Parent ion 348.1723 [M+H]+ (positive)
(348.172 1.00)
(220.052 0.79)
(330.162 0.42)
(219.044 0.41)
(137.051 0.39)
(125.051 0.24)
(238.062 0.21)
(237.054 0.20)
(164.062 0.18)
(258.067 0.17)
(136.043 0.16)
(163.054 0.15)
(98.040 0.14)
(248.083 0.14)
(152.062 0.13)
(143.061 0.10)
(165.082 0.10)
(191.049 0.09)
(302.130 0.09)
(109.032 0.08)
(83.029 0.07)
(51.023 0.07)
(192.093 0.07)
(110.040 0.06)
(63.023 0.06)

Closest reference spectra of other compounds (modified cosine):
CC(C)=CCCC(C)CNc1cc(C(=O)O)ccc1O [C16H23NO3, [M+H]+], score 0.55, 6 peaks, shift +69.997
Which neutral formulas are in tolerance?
C11H22FN9OS (-0.5 ppm), C12H28Cl2FN5O (-1.4 ppm), C18H22FN3O3 (+1.5 ppm), C15H29ClF3NS (-3.2 ppm), C17H27ClFNO3 (-3.8 ppm); 25 CHNOPSFCl formulas within 5 ppm
Best-fit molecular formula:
C18H22FN3O3
Which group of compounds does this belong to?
Organoheterocyclic compounds > Quinolines and derivatives > Quinoline carboxylic acids
Deduced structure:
CCn1cc(C(=O)O)c(=O)c2c(N)c(F)c(NC3CCCCC3)cc21
Instrument:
Orbitrap ID-X, MSn scans merged into one pseudo-MS2
Which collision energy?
NCE 20/40/60 merged
